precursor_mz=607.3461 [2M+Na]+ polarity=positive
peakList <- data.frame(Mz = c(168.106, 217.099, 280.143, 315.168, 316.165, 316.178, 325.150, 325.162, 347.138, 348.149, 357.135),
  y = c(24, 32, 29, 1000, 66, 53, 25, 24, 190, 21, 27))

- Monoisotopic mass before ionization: 292.1787
- Formula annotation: C16H24N2O3
- What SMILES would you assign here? COc1cc(CCC(=O)N2CC(C)(C)C3CCCC32)on1
- Instrument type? Bruker timsTOF Pro 2
- Which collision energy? 20 eV
- Collision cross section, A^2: 242.7
